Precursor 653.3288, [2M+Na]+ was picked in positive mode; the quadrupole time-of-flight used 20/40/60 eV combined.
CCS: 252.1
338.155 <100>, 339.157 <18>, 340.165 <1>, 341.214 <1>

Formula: C16H21N5O2
